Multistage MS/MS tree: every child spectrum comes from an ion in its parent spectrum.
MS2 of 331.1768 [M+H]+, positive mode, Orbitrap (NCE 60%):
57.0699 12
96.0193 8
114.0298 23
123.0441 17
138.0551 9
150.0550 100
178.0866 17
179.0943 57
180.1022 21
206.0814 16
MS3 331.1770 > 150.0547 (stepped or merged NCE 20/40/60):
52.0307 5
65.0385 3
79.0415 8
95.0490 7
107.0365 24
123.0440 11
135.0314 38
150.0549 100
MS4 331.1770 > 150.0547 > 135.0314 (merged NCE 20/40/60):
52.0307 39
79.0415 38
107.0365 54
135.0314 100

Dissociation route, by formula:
C17H23N4O3+ -(C9H15N3O)-> C8H8NO2+ -(CH3)-> C7H5NO2+
- Which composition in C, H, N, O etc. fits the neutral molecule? C17H22N4O3
- Translate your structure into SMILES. COc1ccc2c(c1)N(C(=O)c1ncn(C(C)(C)C)n1)CC(C)O2
